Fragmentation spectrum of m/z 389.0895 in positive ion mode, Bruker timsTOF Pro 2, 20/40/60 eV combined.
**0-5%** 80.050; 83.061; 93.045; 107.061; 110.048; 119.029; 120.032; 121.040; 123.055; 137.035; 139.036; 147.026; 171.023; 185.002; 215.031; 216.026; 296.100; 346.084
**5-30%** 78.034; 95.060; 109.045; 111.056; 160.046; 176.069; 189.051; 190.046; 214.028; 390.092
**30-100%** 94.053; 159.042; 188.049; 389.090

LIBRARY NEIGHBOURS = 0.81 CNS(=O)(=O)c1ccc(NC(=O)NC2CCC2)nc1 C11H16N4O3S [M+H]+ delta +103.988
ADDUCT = [M+H]+
NEUTRAL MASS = 388.0817
CANDIDATE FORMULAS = C15H13ClF4N6 (-1.1 ppm), C15H15F3N4O3S (+1.4 ppm), C12H16F4N4O4S (-1.6 ppm), C13H19ClF2N2O7 (-6.9 ppm), C13H15F2N6O4P (-9.8 ppm); 192 CHNOPSFCl formulas within 10 ppm
FORMULA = C15H15F3N4O3S
FRAGMENTS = 159.042 C8H6F3+, 109.045 C7H6F+, 94.053 C5H6N2+
SMILES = CNS(=O)(=O)c1ccc(NC(=O)NCc2cccc(C(F)(F)F)c2)nc1
